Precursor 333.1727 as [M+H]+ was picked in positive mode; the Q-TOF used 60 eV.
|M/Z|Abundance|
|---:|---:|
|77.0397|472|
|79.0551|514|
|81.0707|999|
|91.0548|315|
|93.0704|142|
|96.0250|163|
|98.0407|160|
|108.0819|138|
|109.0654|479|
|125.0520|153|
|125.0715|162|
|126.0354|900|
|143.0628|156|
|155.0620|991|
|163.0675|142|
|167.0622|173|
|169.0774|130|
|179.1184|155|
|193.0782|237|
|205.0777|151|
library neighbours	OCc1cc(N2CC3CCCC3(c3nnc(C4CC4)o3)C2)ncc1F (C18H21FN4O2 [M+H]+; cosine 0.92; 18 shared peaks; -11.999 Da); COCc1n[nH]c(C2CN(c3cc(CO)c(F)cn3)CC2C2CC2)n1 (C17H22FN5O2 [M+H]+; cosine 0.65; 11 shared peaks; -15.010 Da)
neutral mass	332.1649
candidate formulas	C11H27Cl2FN6 (-1.2 ppm), C17H21FN4O2 (+1.7 ppm), C18H30Cl2O (-5.9 ppm); 42 CHNOPSFCl formulas within 10 ppm
formula	C17H21FN4O2
precursor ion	C17H22FN4O2+
smiles	CCc1nnc(C23CCCC2CN(c2cc(CO)c(F)cn2)C3)o1
